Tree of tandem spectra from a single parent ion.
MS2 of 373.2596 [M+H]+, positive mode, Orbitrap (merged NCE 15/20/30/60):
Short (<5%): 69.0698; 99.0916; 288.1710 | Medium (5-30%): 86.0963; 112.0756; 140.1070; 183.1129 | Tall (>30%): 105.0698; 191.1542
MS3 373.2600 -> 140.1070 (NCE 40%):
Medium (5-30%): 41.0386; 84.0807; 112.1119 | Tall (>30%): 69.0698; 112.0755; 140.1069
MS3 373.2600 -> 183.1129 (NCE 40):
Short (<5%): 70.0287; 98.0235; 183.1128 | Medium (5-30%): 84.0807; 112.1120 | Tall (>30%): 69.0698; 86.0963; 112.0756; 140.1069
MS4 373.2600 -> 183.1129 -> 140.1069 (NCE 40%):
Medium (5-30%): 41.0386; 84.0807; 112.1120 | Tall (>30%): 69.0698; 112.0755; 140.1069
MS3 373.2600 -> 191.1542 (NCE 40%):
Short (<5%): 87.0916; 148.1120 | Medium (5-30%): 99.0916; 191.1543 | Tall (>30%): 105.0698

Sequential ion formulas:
C21H33N4O2+ -(C13H19N3O)-> C8H14NO+
C21H33N4O2+ -(C12H18N2)-> C9H15N2O2+ -(CHNO)-> C8H14NO+
C21H33N4O2+ -(C9H14N2O2)-> C12H19N2+
Formula	C21H32N4O2
Smiles	O=C(CCNC(=O)N1CCN(CCc2ccccc2)CC1)N1CCCCC1
